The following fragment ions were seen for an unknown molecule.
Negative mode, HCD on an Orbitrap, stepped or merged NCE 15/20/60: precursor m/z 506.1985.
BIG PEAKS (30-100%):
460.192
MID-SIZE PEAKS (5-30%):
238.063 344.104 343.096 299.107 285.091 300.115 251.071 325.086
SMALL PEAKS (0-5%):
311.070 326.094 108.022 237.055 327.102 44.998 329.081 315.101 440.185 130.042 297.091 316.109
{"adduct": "[M+HCOO]-", "formula": "C28H28FNO4", "groups": "phenol, tertiary amine, benzene ring", "smiles": "CC1=C(c2cccc(O)c2)C(c2ccc(OCCN3CC(CF)C3)cc2)Oc2ccc(O)cc21"}
